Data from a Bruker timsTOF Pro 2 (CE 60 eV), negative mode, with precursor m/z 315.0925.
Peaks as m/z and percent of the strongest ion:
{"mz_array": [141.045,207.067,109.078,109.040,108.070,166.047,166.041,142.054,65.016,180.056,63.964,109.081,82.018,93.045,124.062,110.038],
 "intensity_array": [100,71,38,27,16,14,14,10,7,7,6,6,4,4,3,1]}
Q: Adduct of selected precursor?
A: [M-H]-
Q: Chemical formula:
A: C15H16N4O2S
Q: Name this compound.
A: 1-(propan-2-yl)-N-(quinolin-6-yl)-1H-imidazole-4-sulfonamide
Q: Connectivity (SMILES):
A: CC(C)n1cnc(S(=O)(=O)Nc2ccc3ncccc3c2)c1
